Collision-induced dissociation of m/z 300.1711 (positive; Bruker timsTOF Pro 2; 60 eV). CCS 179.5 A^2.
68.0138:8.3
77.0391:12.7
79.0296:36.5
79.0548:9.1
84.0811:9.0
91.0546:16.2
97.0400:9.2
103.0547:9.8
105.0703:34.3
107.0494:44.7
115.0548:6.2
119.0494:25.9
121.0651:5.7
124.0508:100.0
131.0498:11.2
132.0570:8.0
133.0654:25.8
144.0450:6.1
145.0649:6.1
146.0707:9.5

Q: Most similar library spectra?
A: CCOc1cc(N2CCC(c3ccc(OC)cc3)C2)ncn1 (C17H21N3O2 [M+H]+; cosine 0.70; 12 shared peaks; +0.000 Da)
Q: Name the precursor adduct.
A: [M+H]+
Q: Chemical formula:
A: C17H21N3O2
Q: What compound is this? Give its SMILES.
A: CCOc1cc(N2CCC(c3ccc(O)cc3)CC2)ncn1
